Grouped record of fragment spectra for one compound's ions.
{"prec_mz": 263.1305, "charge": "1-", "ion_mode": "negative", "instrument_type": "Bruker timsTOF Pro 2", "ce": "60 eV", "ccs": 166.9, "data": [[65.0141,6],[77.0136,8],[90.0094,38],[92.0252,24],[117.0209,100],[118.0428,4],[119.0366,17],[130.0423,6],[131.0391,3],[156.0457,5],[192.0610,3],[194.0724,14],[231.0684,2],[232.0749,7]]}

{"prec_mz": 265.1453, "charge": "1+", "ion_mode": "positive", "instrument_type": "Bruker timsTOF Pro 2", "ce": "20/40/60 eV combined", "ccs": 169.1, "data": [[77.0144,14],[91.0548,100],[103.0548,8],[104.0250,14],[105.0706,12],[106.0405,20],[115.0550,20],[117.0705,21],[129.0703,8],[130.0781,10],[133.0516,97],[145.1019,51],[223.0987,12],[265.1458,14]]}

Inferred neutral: 264.1378 from 263.1305 as [M-H]-, 264.1380 from 265.1453 as [M+H]+
1. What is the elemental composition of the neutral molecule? C16H16N4
2. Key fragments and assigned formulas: from the [M+H]+ precursor, 145.1019 C11H13+; 133.0516 C6H5N4+; 117.0705 C9H9+; 106.0405 C5H4N3+; 91.0548 C7H7+
3. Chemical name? rac-5-{[(1R,3S)-2,2-dimethyl-3-phenylcyclopropyl]amino}pyrazine-2-carbonitrile
4. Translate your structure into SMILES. CC1(C)C(Nc2cnc(C#N)cn2)C1c1ccccc1
